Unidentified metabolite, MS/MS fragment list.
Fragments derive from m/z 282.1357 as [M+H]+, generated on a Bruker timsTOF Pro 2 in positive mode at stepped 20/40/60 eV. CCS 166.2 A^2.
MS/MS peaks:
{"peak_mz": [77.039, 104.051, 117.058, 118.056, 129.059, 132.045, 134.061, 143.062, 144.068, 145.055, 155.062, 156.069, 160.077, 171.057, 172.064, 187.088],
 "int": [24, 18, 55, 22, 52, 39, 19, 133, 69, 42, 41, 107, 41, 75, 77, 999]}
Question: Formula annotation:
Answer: C15H15N5O
Question: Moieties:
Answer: methoxy; aniline nitrogen; benzene ring; pyrazole
Question: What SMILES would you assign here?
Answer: COc1ccc(-n2ccc(CNc3cnccn3)n2)cc1
